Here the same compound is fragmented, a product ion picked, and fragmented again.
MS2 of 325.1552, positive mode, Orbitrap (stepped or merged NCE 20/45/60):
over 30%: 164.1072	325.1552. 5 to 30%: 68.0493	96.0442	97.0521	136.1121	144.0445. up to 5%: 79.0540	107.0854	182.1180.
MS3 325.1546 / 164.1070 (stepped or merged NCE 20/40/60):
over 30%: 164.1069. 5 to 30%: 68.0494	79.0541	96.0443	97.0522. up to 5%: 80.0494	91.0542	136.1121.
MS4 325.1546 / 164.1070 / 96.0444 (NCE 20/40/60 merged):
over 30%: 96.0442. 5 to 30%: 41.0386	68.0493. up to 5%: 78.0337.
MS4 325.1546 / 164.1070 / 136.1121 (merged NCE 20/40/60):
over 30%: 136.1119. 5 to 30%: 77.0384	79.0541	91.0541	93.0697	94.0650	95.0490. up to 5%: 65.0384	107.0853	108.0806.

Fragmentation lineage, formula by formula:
C19H21N2O3+, minus C9H7NO2 gives C10H14NO+, minus C5H8 gives C5H6NO+
C19H21N2O3+, minus C9H7NO2 gives C10H14NO+, minus CO gives C9H14N+
By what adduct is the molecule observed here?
[M+H]+
Molecular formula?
C19H20N2O3
Class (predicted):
Indoles and derivatives / Indolecarboxylic acids and derivatives
Identify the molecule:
dolasetron
Translate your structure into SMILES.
O=C(OC1CC2CC3CC(C1)N2CC3=O)c1c[nH]c2ccccc12
